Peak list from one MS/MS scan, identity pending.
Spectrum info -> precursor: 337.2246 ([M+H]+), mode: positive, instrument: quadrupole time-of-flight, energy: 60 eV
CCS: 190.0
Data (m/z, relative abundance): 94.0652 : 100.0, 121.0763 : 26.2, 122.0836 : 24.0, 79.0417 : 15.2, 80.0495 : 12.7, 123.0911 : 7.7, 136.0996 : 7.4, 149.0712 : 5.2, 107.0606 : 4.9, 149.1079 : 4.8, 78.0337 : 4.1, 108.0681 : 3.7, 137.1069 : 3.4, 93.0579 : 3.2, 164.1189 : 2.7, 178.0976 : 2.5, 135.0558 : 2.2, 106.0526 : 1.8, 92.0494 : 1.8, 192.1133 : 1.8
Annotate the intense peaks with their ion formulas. 149.0712 C8H9N2O+, 136.0996 C8H12N2+, 123.0911 C7H11N2+, 122.0836 C7H10N2+, 121.0763 C7H9N2+, 94.0652 C6H8N+, 80.0495 C5H6N+, 79.0417 C5H5N+. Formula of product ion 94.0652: C6H8N+. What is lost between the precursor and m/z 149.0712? C9H20N2O2. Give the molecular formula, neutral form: C17H28N4O3. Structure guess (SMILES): CCOCC(O)CN1CCN(C(=O)c2ccnc(N(C)C)c2)CC1.
